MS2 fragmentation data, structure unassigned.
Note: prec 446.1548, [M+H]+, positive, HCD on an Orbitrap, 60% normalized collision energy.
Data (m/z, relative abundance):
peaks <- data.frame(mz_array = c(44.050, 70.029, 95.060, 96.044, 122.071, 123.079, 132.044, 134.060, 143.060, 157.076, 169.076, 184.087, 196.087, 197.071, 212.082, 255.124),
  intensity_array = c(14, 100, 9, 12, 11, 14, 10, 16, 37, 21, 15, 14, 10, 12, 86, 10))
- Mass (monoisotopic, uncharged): 445.1474
- Product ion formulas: 212.082 C12H10N3O+; 143.060 C9H7N2+; 134.060 C8H8NO+
- Looking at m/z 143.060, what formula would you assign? C9H7N2+
- Which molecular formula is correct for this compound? C20H18F3N7O2
- RDBE: 14
- Functional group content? secondary amine; benzene ring; indole; pyrazole; pyrimidine; trifluoromethyl
- Putative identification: Acrizanib
- Which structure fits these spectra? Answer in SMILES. CNCc1cc(Oc2ccc3c(ccn3C(=O)Nc3cc(C(F)(F)F)n(C)n3)c2)ncn1
